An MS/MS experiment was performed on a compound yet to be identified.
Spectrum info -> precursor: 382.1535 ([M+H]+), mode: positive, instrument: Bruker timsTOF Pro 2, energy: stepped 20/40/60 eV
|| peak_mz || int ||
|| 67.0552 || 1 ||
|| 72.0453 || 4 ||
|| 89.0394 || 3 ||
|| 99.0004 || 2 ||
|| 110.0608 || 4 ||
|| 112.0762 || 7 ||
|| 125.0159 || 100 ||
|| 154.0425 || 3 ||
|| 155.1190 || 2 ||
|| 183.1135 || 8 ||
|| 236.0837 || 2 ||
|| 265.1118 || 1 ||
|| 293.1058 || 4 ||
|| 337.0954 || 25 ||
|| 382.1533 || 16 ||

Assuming [M+H]+, subtracting the adduct gives 382.1535 - 1.0073 = 381.1462 Da for the neutral.
Elemental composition C18H24ClN3O4 (+1.8 ppm, RDBE 8), picked from 95 formulas within 10 ppm.
Assign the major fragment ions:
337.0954 C16H18ClN2O4+, loss of dimethylamine or ethylamine (C2H7N)
293.1058 C15H18ClN2O2+, loss of C3H7NO2
183.1135 C9H15N2O2+, loss of C9H10ClNO2
125.0159 C7H6Cl+, loss of C11H19N3O4; chlorobenzyl
112.0762 C6H10NO+, loss of C12H15ClN2O3
110.0608 C6H8NO+, loss of C12H17ClN2O3
72.0453 C3H6NO+, loss of C15H19ClN2O3
All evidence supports C18H24ClN3O4 with the connectivity OC(=O)CN(Cc1ccc(Cl)cc1)C(=O)C1CCN(C(=O)N(C)C)CC1.
